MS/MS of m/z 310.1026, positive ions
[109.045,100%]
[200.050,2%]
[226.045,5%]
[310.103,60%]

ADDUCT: [M+H]+
NEUTRAL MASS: 309.0947
CANDIDATE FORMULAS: C16H20ClNOS (-0.3 ppm), C11H17F2N3O3S (-1.8 ppm), C14H16FN3O2S (+1.9 ppm), C14H11N7O2 (-6.8 ppm); 47 CHNOPSFCl formulas within 10 ppm
FORMULA: C14H16FN3O2S
NAME: 3-{[(4-fluorophenyl)methyl]sulfanyl}-4-[(oxolan-2-yl)methyl]-4,5-dihydro-1H-1,2,4-triazol-5-one
SMILES: O=c1[nH]nc(SCc2ccc(F)cc2)n1CC1CCCO1
INSTRUMENT: Bruker timsTOF Pro 2
COLLISION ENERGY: 20 eV
CCS: 163.8
